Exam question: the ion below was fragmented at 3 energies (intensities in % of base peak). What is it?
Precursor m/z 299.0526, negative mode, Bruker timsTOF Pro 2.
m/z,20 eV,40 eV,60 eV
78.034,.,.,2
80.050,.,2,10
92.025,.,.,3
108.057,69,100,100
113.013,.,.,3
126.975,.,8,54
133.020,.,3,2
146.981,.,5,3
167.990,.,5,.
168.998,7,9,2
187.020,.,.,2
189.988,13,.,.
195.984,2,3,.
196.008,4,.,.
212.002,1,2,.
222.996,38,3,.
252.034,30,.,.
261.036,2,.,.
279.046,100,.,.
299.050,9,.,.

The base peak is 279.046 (C12H9ClFN4O-) when the collision energy is low and 108.057 (C5H6N3-) when it is high.
Ionization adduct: [M-H]-
Identify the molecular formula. C12H11ClF2N4O
Best-matching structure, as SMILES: CC(C)(NC(=O)c1cc(F)c(Cl)cc1F)c1nnc[nH]1
